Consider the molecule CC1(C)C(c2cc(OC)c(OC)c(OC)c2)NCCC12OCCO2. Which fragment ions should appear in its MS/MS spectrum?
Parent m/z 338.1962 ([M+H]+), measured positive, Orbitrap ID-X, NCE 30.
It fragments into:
87.0439 (100, C4H7O2+), 116.0706 (19, C5H10NO2+), 177.0785 (4, C10H11NO2+), 181.0859 (36, C10H13O3+), 208.0969 (5, C11H14NO3+), 295.1542 (2, C16H23O5+), 338.1961 (4, C18H28NO5+)
